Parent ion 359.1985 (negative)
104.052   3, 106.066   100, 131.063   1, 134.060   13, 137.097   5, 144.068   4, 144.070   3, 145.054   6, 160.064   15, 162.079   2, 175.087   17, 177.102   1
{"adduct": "[M-H]-", "formula": "C20H28N2O4", "groups": "carboxylic acid, amide, benzene ring", "smiles": "Cc1ccc(NC(=O)CC2(C(=O)O)CCCCCC2)c(C(=O)N(C)C)c1", "instrument": "Bruker timsTOF Pro 2", "collision_energy": "60 eV", "ccs": "190.0"}
